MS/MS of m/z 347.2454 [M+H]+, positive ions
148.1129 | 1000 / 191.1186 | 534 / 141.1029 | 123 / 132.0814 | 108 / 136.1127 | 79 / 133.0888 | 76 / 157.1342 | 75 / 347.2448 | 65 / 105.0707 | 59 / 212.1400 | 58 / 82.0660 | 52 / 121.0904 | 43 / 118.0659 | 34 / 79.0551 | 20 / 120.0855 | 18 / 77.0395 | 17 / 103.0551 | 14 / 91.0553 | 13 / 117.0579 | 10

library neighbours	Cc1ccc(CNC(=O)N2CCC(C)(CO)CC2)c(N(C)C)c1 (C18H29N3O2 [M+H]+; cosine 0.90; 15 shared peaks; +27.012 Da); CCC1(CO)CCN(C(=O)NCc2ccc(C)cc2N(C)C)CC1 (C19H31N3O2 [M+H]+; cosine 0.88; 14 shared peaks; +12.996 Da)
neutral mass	346.2369
candidate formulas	C16H31FN4O3 (+0.3 ppm), C12H30N10S (+1.6 ppm), C19H30N4O2 (+3.6 ppm), C14H30F4N4O (+7.4 ppm), C12H27FN10O (+8.1 ppm); 15 CHNOPSFCl formulas within 10 ppm
formula	C19H30N4O2
precursor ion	C19H31N4O2+
groups	amide, aniline nitrogen, urea, benzene ring, pyrrolidine
smiles	Cc1ccc(CNC(=O)N(C)CC2CCN(C(C)=O)C2)c(N(C)C)c1
instrument	Bruker timsTOF Pro 2
collision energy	stepped 20/40/60 eV
ccs	185.3
